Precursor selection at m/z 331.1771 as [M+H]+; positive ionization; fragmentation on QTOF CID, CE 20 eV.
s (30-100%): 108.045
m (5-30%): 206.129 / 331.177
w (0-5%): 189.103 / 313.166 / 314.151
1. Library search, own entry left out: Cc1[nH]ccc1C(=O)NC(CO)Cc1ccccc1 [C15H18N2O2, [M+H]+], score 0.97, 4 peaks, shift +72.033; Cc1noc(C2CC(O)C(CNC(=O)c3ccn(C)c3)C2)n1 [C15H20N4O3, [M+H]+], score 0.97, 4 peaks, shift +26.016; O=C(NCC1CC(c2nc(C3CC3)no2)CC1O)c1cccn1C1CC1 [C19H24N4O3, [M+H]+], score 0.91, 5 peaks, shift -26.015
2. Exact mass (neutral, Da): 330.1692
3. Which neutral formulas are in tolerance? C17H22N4O3 (+1.9 ppm), C9H27ClN8OS (-5.7 ppm), C17H22F4N2 (-6.3 ppm), C10H27N4O6P (+9.1 ppm); 38 CHNOPSFCl formulas within 10 ppm
4. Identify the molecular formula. C17H22N4O3
5. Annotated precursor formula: C17H23N4O3+
6. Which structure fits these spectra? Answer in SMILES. Cn1ccc(C(=O)NCC2CC(c3nc(C4CC4)no3)CC2O)c1
